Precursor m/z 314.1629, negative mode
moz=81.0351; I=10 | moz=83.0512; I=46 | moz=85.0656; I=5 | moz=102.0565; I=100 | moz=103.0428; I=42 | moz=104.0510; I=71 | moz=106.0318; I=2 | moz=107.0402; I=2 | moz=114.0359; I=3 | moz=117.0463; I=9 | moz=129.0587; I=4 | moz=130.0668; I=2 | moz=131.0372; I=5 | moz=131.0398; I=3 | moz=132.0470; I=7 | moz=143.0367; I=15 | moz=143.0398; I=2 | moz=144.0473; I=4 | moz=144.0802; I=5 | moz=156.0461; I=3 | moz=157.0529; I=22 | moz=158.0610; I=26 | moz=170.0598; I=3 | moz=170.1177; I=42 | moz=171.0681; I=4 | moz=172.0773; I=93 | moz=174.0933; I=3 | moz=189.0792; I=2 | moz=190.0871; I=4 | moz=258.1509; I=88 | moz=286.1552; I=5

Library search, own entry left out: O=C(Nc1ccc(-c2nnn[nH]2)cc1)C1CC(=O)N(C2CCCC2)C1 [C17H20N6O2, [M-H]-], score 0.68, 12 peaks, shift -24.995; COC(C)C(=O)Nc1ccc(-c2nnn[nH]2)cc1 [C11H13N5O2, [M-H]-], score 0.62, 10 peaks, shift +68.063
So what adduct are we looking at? [M-H]-
Which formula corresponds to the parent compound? C16H21N5O2
What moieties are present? amide; benzene ring
Suggested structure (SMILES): CCC(OC1CCCC1)C(=O)Nc1ccc(-c2nnn[nH]2)cc1
Instrument: Bruker timsTOF Pro 2
Which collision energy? 40 eV
Collision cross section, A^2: 190.8
